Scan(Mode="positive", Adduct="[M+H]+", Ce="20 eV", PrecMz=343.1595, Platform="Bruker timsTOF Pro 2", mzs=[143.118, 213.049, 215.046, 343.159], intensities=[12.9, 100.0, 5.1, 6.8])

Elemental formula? C18H22N4OS
Note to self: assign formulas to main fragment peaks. 213.049 C12H9N2S+, 143.118 C7H15N2O+
Functional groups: amide; tertiary amine; benzene ring; imidazole; thiazole
Which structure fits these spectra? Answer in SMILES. CC(C)NC(=O)CN(C)Cc1c(-c2ccccc2)nc2sccn12
Name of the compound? 2-[methyl({6-phenylimidazo[2,1-b][1,3]thiazol-5-yl}methyl)amino]-N-(propan-2-yl)acetamide
